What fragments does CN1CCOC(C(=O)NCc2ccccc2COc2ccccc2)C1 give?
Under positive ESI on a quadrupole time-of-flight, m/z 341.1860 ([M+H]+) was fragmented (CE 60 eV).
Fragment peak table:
mz,intensity,formula
70.065,66,C4H8N+
72.081,33,C4H10N+
77.039,26,C6H5+
79.054,11,C6H7+
91.054,46,C7H7+
93.070,24,C7H9+
100.076,100,C5H10NO+
103.055,23,C8H7+
104.062,16,C8H8+
105.070,59,C8H9+
115.055,20,
120.081,29,C8H10N+
127.055,13,
128.063,35,
129.070,38,
141.071,66,
153.070,22,C12H9+
154.078,24,C12H10+
178.079,45,C14H10+
Ion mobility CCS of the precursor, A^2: 179.1
